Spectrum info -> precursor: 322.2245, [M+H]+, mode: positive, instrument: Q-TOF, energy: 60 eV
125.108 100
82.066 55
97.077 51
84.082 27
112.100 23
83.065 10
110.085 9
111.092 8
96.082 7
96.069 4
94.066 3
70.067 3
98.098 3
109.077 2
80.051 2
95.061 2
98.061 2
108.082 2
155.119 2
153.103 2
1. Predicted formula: C16H27N5O2
2. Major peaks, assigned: 125.108 C7H13N2+; 112.100 C6H12N2+; 111.092 C6H11N2+; 110.085 C6H10N2+; 97.077 C5H9N2+; 96.082 C6H10N+; 84.082 C5H10N+; 82.066 C5H8N+
3. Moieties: amide; tertiary amine; piperazine; pyrrolidine
4. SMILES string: CCc1nnc(C(C)N2CCN(CC(=O)N3CCCC3)CC2)o1
